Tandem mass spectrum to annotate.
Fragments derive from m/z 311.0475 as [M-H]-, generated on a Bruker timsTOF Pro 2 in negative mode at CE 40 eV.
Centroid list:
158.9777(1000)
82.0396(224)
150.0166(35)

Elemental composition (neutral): C13H14Cl2N4O
Which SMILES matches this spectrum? Cc1nncn1CCNC(=O)Cc1cc(Cl)ccc1Cl
